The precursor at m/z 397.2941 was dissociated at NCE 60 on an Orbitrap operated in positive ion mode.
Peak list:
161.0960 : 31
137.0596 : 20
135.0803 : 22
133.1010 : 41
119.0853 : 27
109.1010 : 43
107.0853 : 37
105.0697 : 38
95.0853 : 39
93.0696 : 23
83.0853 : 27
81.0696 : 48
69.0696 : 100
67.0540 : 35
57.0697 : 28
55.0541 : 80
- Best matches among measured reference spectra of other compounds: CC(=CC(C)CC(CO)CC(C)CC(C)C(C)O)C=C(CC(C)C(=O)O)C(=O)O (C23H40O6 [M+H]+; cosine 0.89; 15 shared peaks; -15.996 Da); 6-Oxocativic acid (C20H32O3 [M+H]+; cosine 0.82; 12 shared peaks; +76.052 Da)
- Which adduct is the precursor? [M+H]+
- Identify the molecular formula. C23H40O5
- Major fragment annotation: 81.0696 C6H9+; 69.0696 C5H9+; 55.0541 C4H7+
